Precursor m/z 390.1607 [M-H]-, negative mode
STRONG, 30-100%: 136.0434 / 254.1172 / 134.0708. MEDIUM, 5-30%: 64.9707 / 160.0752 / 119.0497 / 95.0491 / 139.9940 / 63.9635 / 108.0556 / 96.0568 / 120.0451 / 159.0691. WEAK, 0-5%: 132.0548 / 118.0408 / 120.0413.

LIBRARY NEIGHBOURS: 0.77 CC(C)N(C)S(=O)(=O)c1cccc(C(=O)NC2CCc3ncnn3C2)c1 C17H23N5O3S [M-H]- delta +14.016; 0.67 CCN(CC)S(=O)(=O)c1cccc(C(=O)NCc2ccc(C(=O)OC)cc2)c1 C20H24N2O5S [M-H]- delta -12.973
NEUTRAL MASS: 391.1678
CANDIDATE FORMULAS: C18H25N5O3S (+0.4 ppm), C18H22F5N3O (-0.8 ppm), C17H28Cl2FN5 (-6.7 ppm); 100 CHNOPSFCl formulas within 10 ppm
FORMULA: C18H25N5O3S
SMILES: Cc1nc2n(n1)CC(NC(=O)c1cccc(S(=O)(=O)N(C)C(C)C)c1)CC2
INSTRUMENT: Bruker timsTOF Pro 2
COLLISION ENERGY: 60 eV
CCS: 196.6
